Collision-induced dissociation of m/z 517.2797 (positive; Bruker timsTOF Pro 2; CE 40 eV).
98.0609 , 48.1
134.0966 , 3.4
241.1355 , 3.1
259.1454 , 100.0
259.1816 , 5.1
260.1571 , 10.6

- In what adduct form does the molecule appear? [2M+H]+
- Elemental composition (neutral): C15H18N2O2
- Does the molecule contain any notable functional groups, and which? amide; lactam; benzene ring
- Any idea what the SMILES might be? CN1C(=O)CCC1C(=O)NC1Cc2ccccc2C1
